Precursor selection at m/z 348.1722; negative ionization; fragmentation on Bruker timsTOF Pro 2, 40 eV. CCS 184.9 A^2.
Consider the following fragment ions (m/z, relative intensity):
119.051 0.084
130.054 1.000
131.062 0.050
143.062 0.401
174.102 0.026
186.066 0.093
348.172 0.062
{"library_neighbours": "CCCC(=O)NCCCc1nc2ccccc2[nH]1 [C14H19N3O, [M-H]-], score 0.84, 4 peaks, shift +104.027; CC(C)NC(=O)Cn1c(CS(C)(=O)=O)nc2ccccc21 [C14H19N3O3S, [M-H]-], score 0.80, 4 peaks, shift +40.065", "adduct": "[M-H]-", "candidate_formulas": "C15H28ClF4NO (-0.2 ppm), C21H23N3O2 (+1.3 ppm), C11H21F2N9O2 (+2.4 ppm); 39 CHNOPSFCl formulas within 10 ppm", "formula": "C21H23N3O2", "fragments": "186.066 C10H8N3O-, 143.062 C9H7N2-, 130.054 C8H6N2-", "smiles": "CN(CCc1nc2ccccc2[nH]1)C(=O)C1(c2ccccc2)CCCO1"}
